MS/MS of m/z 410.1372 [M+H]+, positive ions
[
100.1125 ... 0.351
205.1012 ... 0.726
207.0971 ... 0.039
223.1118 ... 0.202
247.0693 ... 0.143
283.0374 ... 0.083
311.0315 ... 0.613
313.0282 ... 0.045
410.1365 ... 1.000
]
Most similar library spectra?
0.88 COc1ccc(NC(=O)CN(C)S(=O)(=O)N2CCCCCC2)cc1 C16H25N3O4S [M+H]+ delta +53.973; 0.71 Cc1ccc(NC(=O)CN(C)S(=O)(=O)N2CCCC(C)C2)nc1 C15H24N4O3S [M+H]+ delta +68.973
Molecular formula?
C16H22F3N3O4S
Fragment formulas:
311.0315 C10H10F3N2O4S+; 247.0693 C10H10F3N2O2+; 100.1125 C6H14N+
Propose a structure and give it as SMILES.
CN(CC(=O)Nc1ccc(OC(F)(F)F)cc1)S(=O)(=O)N1CCC(C)CC1
Instrument:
Bruker timsTOF Pro 2
Energy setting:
20 eV
Collision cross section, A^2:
191.6
